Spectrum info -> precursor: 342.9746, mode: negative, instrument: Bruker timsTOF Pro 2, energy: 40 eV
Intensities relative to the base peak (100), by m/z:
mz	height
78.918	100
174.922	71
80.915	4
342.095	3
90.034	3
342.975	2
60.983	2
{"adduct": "[M-H]-", "formula": "C12H13BrN2O3S", "groups": "amide; imide; thiophene; aryl bromide", "smiles": "C1(=O)CC(N(CC)C(=O)c2scc(C)c2Br)C(=O)N1"}
